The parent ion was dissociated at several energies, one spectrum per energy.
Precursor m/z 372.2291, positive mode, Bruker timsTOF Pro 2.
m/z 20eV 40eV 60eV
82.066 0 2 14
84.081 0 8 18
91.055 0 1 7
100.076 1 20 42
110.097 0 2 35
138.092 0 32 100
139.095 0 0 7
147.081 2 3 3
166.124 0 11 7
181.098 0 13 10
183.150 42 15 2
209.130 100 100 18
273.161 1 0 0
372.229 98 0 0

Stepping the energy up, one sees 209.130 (C11H17N2O2+) lose its lead to 138.092 (C8H12NO+).
Name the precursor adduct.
[M+H]+
Annotate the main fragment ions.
209.130 C11H17N2O2+; 183.150 C10H19N2O+; 181.098 C9H13N2O2+; 166.124 C10H16NO+; 138.092 C8H12NO+; 110.097 C7H12N+; 100.076 C5H10NO+; 84.081 C5H10N+
Which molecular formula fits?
C21H29N3O3
Molecular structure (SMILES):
O=C(NCC1CCOc2ccccc21)N1CCC(N2CCCCC2=O)CC1
Identify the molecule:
N-[(3,4-dihydro-2H-1-benzopyran-4-yl)methyl]-2-oxo-[1,4'-bipiperidine]-1'-carboxamide
